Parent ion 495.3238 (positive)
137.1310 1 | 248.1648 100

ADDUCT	[2M+H]+
FORMULA	C15H21NO2
FRAGMENTS	248.1648 C15H22NO2+
SMILES	CC1(C)C2CCC1(C)C(NC(=O)c1ccoc1)C2
NAME	N-{1,7,7-trimethylbicyclo[2.2.1]heptan-2-yl}furan-3-carboxamide
INSTRUMENT	Bruker timsTOF Pro 2
COLLISION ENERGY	20 eV
CCS	230.8
